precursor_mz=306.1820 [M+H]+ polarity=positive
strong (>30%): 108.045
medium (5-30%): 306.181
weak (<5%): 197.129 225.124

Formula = C16H23N3O3
Rdbe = 7
Smiles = Cn1ccc(C(=O)N2CCC(C3CCC(C(N)=O)O3)CC2)c1
Instrument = Bruker timsTOF Pro 2
Collision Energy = 20 eV
Ccs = 168.1
